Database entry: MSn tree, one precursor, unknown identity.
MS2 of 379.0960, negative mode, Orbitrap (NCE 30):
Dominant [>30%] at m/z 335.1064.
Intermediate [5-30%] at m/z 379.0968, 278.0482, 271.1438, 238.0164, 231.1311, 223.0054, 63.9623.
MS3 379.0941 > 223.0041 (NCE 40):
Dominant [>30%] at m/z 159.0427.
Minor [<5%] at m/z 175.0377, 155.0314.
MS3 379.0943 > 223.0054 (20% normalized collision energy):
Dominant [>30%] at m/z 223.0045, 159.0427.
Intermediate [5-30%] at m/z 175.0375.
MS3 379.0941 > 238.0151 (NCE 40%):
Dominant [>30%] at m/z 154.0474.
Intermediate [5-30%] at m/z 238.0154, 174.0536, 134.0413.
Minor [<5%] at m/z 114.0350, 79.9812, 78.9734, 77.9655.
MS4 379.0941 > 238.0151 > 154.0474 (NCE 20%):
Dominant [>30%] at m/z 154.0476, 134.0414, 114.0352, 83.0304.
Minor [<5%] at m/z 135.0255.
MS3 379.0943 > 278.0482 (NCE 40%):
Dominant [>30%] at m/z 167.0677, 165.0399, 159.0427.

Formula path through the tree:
C15H18F3N2O4S- -(C7H12N2O2)-> C8H6F3O2S-
C15H18F3N2O4S- -(C7H11NO2)-> C8H7F3NO2S-
C15H18F3N2O4S- -(C2H6F3N)-> C13H12NO4S-
ADDUCT: [M-H]-
FORMULA: C15H19F3N2O4S
SMILES: Cc1cc(C(F)(F)F)ccc1S(=O)(=O)NC1CCN(CC(=O)O)CC1
